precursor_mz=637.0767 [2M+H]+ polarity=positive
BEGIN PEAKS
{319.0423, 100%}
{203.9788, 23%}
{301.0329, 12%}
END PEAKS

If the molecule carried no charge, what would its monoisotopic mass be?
318.0344
What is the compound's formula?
C11H14N2O5S2
Please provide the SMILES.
CNS(=O)(=O)c1csc(C(=O)N2CCC(C(=O)O)C2)c1
What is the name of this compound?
1-[4-(methylsulfamoyl)thiophene-2-carbonyl]pyrrolidine-3-carboxylic acid
Instrument:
Bruker timsTOF Pro 2
CE:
40 eV
Collision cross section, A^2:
223.5
